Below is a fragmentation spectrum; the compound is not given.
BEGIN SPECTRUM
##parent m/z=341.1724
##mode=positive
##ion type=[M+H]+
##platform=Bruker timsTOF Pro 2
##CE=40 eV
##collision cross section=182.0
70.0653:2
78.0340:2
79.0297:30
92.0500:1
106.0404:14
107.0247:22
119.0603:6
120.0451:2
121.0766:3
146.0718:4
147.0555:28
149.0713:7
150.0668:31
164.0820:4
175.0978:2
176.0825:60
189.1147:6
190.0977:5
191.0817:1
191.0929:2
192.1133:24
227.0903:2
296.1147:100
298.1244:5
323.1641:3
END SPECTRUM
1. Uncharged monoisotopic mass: 340.1648
2. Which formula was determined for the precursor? C17H21N6O2+
3. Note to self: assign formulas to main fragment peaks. 296.1147 C15H14N5O2+; 192.1133 C10H14N3O+; 176.0825 C9H10N3O+; 150.0668 C7H8N3O+; 147.0555 C8H7N2O+; 107.0247 C5H3N2O+; 106.0404 C5H4N3+; 79.0297 C4H3N2+
4. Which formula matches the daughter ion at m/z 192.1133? C10H14N3O+
5. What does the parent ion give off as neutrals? C2H7N (dimethylamine or ethylamine) to 296.1147
6. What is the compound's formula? C17H20N6O2
7. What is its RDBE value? 11
8. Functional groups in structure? amide, aniline nitrogen, pyridine, piperazine
9. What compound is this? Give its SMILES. CCNC(=O)c1ccc(N2CCN(C(=O)c3cnccn3)CC2)nc1
10. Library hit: N-ethyl-6-[4-(pyrazine-2-carbonyl)piperazin-1-yl]pyridine-3-carboxamide
